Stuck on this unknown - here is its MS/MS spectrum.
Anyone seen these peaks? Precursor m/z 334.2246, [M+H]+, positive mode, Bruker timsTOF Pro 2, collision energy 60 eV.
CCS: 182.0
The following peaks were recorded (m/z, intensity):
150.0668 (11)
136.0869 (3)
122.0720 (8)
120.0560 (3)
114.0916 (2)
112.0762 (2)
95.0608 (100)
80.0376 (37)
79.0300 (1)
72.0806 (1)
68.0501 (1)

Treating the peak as [M+H]+ leaves a neutral of 334.2246 - 1.0073 = 333.2173 Da.
Formula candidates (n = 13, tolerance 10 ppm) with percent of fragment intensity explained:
C14H28FN5O3 -0.9 ppm, 96%
C17H27N5O2 +2.5 ppm, 100%
C12H25F2N9 -8.3 ppm, 92%
C15H26F3N5 +9.9 ppm, 98%
Tie-break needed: C17H27N5O2 = C15H26F3N5 on fragment coverage. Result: C17H27N5O2 (+2.5 ppm, RDBE 7).
What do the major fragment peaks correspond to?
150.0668 C7H8N3O+, loss of C10H20N2O
122.0720 C6H8N3+, loss of C11H20N2O2
80.0376 C4H4N2+, loss of C13H24N3O2
Fragment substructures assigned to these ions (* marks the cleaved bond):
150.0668 *C(=O)c1cnc(N(C)C)cn1
122.0720 *c1cnc(N(C)C)cn1
80.0376 *c1cnc(*)cn1
Everything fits N-(cyclopropylmethyl)-5-(dimethylamino)-N-[(4-methylmorpholin-2-yl)methyl]pyrazine-2-carboxamide, C17H27N5O2, SMILES CN1CCOC(CN(CC2CC2)C(=O)c2cnc(N(C)C)cn2)C1.
